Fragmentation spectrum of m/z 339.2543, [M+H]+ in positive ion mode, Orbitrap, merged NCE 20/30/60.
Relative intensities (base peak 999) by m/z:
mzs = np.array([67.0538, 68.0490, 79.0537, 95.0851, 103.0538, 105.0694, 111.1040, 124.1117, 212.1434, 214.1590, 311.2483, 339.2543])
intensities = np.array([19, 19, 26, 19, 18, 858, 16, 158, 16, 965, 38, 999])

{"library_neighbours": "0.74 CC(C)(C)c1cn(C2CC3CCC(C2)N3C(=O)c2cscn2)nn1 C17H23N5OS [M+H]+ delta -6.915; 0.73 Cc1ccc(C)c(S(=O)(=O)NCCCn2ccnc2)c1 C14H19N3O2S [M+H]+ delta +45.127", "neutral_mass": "338.2470", "candidate_formulas": "C21H30N4 (-0.1 ppm), C17H35FO5 (+0.5 ppm), C13H34N6O2S (+1.9 ppm), C20H34O4 (+3.9 ppm); 7 CHNOPSFCl formulas within 5 ppm", "formula": "C21H30N4", "fragments": "214.1590 C15H20N+, 124.1117 C8H14N+, 105.0694 C8H9+", "smiles": "CC(C)(C)c1cn(C2CC3CCC(C2)N3CCc2ccccc2)nn1"}
